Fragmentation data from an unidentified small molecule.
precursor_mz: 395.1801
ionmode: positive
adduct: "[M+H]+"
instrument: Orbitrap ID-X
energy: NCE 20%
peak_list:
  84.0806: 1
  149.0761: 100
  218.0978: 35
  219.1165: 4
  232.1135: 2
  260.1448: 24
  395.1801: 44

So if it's [M+H]+, the molecule itself is 395.1801 - 1.0073 = 394.1728 Da.
Filtering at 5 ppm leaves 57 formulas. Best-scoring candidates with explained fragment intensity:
C18H21F3N6O -0.2 ppm, 100%
C20H27FN2O3S +0.5 ppm, 100%
C20H25ClF2N4 -1.9 ppm, 98%
C15H22F4N6O2 -3.1 ppm, 78%
C14H28FN6O2PS +3.1 ppm, 78%
Coverage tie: C20H27FN2O3S and C18H21F3N6O. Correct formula C20H27FN2O3S, mass error +0.5 ppm, RDBE 8.
Given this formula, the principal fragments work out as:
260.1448 C16H19FNO+, loss of C4H9NO2S
219.1165 C9H19N2O2S+, loss of C11H9FO
218.0978 C13H13FNO+, loss of C7H15NO2S
149.0761 C10H10F+, loss of C10H18N2O3S
Cleavage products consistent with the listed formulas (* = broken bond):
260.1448 *C1CCN(C(=O)C2(c3cccc(F)c3)CCC2)CC1
219.1165 *N1CCC(N2CCS(=O)(=O)CC2)CC1
149.0761 *C1(c2cccc(F)c2)CCC1
Structure: O=C(N1CCC(N2CCS(=O)(=O)CC2)CC1)C1(c2cccc(F)c2)CCC1 (C20H27FN2O3S).
